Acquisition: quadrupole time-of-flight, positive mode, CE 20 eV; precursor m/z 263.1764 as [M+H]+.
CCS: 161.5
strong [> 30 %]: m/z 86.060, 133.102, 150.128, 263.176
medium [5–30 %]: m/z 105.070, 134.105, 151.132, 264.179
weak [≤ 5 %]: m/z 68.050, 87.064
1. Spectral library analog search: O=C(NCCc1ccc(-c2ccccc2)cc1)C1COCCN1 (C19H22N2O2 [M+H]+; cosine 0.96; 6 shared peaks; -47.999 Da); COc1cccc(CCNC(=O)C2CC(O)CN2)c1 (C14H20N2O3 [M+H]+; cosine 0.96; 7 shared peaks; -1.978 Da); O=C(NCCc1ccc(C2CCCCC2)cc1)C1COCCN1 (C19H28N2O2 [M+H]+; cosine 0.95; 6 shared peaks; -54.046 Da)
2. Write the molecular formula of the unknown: C15H22N2O2
3. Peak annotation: 150.128 C10H16N+, 133.102 C10H13+, 105.070 C8H9+, 86.060 C4H8NO+
4. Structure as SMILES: Cc1ccccc1CC(C)NC(=O)C1CC(O)CN1
